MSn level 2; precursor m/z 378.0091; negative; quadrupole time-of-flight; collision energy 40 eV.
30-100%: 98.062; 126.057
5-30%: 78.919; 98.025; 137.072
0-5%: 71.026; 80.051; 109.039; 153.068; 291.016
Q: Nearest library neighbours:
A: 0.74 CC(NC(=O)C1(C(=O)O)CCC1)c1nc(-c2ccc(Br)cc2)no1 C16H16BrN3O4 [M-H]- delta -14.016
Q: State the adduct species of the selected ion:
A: [M-H]-
Q: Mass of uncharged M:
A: 379.0168
Q: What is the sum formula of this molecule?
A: C15H14BrN3O4
Q: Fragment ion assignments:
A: 126.057 C6H8NO2-, 98.062 C5H8NO-, 78.919 Br-
Q: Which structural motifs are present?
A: carboxylic acid; amide; benzene ring; aryl bromide
Q: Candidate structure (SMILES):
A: O=C(O)C1(C(=O)NCc2nc(-c3cccc(Br)c3)no2)CCC1
Q: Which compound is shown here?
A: 1-({[3-(3-bromophenyl)-1,2,4-oxadiazol-5-yl]methyl}carbamoyl)cyclobutane-1-carboxylic acid
